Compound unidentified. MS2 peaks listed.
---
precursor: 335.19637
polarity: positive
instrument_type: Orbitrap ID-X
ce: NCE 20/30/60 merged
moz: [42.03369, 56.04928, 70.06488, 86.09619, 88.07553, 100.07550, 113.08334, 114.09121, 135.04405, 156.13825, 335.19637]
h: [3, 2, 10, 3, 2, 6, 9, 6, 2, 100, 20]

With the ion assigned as [M+H]+, the free molecule has mass 335.19637 - 1.0073 = 334.1891.
Formula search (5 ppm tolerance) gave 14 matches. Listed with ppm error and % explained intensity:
C18H26N2O4 -0.5 ppm, 100%
C13H27ClN6O2 +2.1 ppm, 99%
C11H26N8O2S -2.5 ppm, 99%
C12H27N6O3P +2.6 ppm, 99%
C15H27FN2O5 -3.9 ppm, 99%
The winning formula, C18H26N2O4, shows a -0.5 ppm deviation and RDBE 7.
Key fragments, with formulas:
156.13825 C9H18NO+, loss of C9H9NO3
114.09121 C6H12NO+, loss of C12H15NO3
113.08334 C6H11NO+, loss of C12H16NO3
100.07550 C5H10NO+, loss of C13H17NO3; methylene-morpholinium
70.06488 C4H8N+, loss of C14H19NO4
Cleaved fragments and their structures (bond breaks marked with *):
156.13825 *C(C)N1CCOC(C(C)C)C1
Compound: CC(C(=O)NCc1ccc(C(=O)O)cc1)N1CCOC(C(C)C)C1; Formula: C18H26N2O4
